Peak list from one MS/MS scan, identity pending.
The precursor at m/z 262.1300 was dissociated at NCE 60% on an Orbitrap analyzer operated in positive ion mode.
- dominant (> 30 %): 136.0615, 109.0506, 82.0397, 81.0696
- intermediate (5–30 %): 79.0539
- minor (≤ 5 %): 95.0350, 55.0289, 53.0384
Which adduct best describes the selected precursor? [M+H]+
Which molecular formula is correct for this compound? C12H15N5O2
What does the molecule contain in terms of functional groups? carboxylic acid; aniline nitrogen
Suggested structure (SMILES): O=C(O)C1CCC(Nc2nccn3cnnc23)CC1
